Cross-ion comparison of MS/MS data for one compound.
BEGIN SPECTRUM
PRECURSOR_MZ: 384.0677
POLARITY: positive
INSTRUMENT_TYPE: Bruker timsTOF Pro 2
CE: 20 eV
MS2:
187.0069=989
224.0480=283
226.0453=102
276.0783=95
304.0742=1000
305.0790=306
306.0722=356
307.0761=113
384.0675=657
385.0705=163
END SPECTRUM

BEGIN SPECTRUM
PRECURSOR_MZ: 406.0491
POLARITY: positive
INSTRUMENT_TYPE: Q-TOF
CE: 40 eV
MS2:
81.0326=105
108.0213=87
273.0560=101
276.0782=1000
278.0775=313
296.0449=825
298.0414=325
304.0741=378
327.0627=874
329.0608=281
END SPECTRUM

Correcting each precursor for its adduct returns 383.0604 from 384.0677 as [M+H]+; 383.0599 from 406.0491 as [M+Na]+.
FORMULA	C17H18ClNO5S
FRAGMENTS	from the [M+Na]+ precursor, 304.0741 C16H15ClNO3+, 296.0449 C15H12ClNNaO2+, 276.0782 C15H15ClNO2+, 81.0326 C5H5O+
SMILES	COc1ccc(Cl)c2c1N(C(=O)c1ccc(CS(C)(=O)=O)o1)CCC2
